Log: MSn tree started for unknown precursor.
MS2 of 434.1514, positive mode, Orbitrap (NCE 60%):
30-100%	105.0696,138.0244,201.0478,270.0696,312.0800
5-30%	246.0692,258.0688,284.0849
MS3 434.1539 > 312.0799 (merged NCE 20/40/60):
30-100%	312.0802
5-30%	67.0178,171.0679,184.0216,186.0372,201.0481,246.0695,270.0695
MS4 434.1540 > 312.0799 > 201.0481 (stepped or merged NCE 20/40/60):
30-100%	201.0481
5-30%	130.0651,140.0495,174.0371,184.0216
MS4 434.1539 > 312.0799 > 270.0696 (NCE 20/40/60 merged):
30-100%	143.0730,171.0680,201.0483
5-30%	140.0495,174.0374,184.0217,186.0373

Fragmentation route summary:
C24H24N3O3S+ -(C8H10O)-> C16H14N3O2S+ -(C5H5NO2)-> C11H9N2S+
C24H24N3O3S+ -(C8H10O)-> C16H14N3O2S+ -(C2H2O)-> C14H12N3OS+
1. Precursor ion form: [M+H]+
2. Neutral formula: C24H23N3O3S
3. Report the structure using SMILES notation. Cc1ccc(C)c(OC(C)C(=O)Nc2ccc(-c3csc4nc(C)cc(=O)n34)cc2)c1
